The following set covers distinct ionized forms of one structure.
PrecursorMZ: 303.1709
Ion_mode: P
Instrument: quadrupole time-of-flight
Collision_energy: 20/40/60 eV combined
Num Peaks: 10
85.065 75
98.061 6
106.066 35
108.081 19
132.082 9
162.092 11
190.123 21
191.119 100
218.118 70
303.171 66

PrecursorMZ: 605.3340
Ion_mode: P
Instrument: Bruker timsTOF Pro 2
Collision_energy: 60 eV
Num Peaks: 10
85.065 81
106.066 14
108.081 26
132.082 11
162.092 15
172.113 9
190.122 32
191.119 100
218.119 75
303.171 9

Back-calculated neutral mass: 302.1636 from 303.1709 as [M+H]+; 302.1634 from 605.3340 as [2M+H]+.
{"formula": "C17H22N2O3", "fragments": "from the [M+H]+ precursor, 218.118 C13H16NO2+, 191.119 C11H15N2O+, 190.123 C12H16NO+, 106.066 C7H8N+, 85.065 C5H9O+", "smiles": "CC1(C(=O)Nc2cccc(CN3CCCC3=O)c2)CCCO1"}
